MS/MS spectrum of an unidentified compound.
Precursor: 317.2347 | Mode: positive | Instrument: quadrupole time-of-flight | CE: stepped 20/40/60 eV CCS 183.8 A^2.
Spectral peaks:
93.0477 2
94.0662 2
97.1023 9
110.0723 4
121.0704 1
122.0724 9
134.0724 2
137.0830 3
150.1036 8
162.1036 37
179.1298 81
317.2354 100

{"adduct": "[M+H]+", "neutral_mass": "316.2263", "precursor_ion": "C18H29N4O+", "fragments": "179.1298 C9H15N4+, 162.1036 C9H12N3+, 122.0724 C6H8N3+", "formula": "C18H28N4O", "rdbe": "7", "groups": "amide", "name": "N-[(4,5-dicyclopropyl-4H-1,2,4-triazol-3-yl)methyl]-2-(1-methylcyclohexyl)acetamide", "smiles": "CC1(CC(=O)NCc2nnc(C3CC3)n2C2CC2)CCCCC1"}
